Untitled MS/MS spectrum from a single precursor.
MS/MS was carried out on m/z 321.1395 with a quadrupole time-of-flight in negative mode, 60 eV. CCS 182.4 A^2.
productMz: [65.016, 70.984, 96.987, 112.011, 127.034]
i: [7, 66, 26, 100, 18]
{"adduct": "[M-H]-", "formula": "C15H22N4O2S", "smiles": "CNc1snc(C)c1C(=O)NC1CCN(C(=O)C2CC2)CC1"}
